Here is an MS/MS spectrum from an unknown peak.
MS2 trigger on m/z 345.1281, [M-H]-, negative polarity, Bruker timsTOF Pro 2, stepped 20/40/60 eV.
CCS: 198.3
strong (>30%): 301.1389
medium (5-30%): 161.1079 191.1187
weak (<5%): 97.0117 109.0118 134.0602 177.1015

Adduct [M-H]- -> M = 345.1281 + 1.0073 = 346.1354 Da
Even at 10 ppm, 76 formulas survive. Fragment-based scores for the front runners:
C18H22N2O3S +0.8 ppm, 100%
C15H23FN2O4S -2.5 ppm, 100%
C13H17F3N6O2 -3.3 ppm, 100%
C12H23N6O2PS +3.7 ppm, 100%
C15H20F2N2O5 +3.9 ppm, 100%
Equal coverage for C18H22N2O3S and C13H17F3N6O2 in the MS/MS; the formula we report is C18H22N2O3S (+0.8 ppm, RDBE 9).
How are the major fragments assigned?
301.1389 C17H21N2OS-, loss of carbon dioxide (CO2)
191.1187 C11H15N2O-, loss of C7H6O2S
161.1079 C10H13N2-, loss of C8H8O3S
134.0602 C8H8NO-, loss of C10H13NO2S
109.0118 C6H5S-, loss of C12H16N2O3
Proposed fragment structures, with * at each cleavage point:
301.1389 *c1cc(CN2CCN(c3ccccc3OC)CC2)c(C)s1
191.1187 *N1CCN(c2ccccc2OC)CC1
161.1079 *c1ccccc1N1CCN(*)CC1
109.0118 *Cc1cc(*)sc1C
Identification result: 4-{[4-(2-methoxyphenyl)piperazin-1-yl]methyl}-5-methylthiophene-2-carboxylic acid (C18H22N2O3S) with SMILES COc1ccccc1N1CCN(Cc2cc(C(=O)O)sc2C)CC1.
